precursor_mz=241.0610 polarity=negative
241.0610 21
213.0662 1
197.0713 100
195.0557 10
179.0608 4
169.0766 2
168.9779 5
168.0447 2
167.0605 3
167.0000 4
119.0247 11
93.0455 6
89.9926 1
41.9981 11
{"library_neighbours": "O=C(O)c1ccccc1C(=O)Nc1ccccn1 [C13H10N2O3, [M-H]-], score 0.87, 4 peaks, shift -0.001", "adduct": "[M-H]-", "candidate_formulas": "C8H10F4N2O2 (+1.8 ppm), C8H19ClN2S2 (+1.9 ppm), C13H10N2O3 (-3.6 ppm), C13H13ClF2 (+3.7 ppm), C6H15FN4OS2 (+4.7 ppm); 11 CHNOPSFCl formulas within 5 ppm", "formula": "C13H10N2O3", "precursor_ion": "C13H9N2O3-", "fragments": "197.0713 C12H9N2O-; 195.0557 C12H7N2O-; 119.0247 C6H3N2O-; 93.0455 C5H5N2-; 41.9981 CNO-", "smiles": "O=C(Nc1cnccc1C(=O)O)c1ccccc1", "instrument": "Orbitrap ID-X", "collision_energy": "stepped or merged NCE 20/30/60"}
